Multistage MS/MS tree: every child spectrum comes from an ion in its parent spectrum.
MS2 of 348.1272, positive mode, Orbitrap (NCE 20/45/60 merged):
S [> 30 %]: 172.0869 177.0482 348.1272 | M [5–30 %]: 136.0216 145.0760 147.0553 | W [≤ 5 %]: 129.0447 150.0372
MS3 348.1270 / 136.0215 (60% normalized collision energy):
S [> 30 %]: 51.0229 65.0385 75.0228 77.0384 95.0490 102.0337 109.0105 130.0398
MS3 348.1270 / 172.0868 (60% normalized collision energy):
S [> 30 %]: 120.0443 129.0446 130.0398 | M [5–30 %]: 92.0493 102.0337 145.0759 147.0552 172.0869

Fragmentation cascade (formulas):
C19H18N5S+, minus C12H12N4 gives C7H6NS+
C19H18N5S+, minus C9H8N2S gives C10H10N3+
{"adduct": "[M+H]+", "formula": "C19H17N5S", "smiles": "c1ccc2nc(N3CCN(c4nsc5ccccc45)CC3)cnc2c1"}
